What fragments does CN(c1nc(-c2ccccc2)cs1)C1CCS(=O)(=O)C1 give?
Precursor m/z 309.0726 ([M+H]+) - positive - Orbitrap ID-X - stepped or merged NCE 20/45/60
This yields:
strong (>30%): 191.064 [C10H11N2S+] 309.073 [C14H17N2O2S2+]
medium (5-30%): 119.016 [C4H7O2S+] 135.026 150.037 [C8H8NS+] 162.037 [C9H8NS+] 190.056 [C10H10N2S+] 215.064 [C12H11N2S+]
weak (<5%): 91.054 161.029 [C9H7NS+] 176.040 [C9H8N2S+] 189.048 [C10H9N2S+] 216.072 [C12H12N2S+] 217.080 [C12H13N2S+]
